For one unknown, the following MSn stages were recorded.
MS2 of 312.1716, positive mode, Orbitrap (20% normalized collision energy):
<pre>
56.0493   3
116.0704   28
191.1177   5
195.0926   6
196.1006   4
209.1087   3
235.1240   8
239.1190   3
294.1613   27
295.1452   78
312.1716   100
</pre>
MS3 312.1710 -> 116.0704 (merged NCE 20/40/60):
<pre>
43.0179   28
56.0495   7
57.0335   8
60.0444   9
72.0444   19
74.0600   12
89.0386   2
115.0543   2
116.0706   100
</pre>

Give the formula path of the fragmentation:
C15H23FN3O3+ -(C10H13FN2O)-> C5H10NO2+
Adduct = [M+H]+
Formula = C15H22FN3O3
Smiles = CC(=O)N(CC(O)CN)c1ccc(N2CCOCC2)c(F)c1
Name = BL6BV7F8EG
